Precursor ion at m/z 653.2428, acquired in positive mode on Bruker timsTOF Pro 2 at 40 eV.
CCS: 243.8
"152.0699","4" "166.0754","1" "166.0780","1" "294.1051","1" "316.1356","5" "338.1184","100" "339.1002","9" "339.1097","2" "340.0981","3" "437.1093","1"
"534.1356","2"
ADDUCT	[2M+Na]+
FORMULA	C18H18FNO3
SMILES	O=C(Cc1cccc(O)c1)NC1CCCOc2c(F)cccc21
